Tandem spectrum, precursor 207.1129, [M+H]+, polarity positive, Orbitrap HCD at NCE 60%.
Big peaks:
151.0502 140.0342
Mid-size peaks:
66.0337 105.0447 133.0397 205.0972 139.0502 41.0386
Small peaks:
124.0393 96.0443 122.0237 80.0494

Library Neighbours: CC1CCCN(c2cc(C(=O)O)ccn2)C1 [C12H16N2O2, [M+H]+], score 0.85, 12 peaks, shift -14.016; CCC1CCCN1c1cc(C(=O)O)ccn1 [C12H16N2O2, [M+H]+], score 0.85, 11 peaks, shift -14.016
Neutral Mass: 206.1055
Candidate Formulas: C11H14N2O2 (+0.5 ppm), C6H15ClN6 (+4.6 ppm)
Formula: C11H14N2O2
Rdbe: 6
Groups: carboxylic acid, pyridine, pyrrolidine
Smiles: CC1CCN(c2cc(C(=O)O)ccn2)C1
